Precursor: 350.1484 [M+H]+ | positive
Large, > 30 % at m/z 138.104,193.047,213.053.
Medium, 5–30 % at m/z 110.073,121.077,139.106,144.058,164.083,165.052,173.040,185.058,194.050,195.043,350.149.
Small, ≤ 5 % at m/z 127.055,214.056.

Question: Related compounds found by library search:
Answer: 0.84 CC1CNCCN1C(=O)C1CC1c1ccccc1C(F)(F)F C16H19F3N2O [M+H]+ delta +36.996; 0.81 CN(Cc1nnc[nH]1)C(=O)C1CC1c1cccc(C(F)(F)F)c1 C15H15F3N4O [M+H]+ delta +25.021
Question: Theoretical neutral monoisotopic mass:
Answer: 349.1402
Question: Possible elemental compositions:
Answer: C12H26ClF2N3O2S (+2.6 ppm), C18H18F3N3O (+2.7 ppm), C17H29Cl2NS (+3.9 ppm), C9H24FN5O6S (-5.8 ppm), C10H20ClN9O3 (+9.6 ppm); 62 CHNOPSFCl formulas within 10 ppm
Question: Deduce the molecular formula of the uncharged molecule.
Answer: C18H18F3N3O
Question: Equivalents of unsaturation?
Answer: 10
Question: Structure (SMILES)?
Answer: Cn1nc2c(c1NC(=O)C1CC1c1ccccc1C(F)(F)F)CCC2
Question: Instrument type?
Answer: Bruker timsTOF Pro 2
Question: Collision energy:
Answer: 40 eV
Question: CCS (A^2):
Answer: 177.9
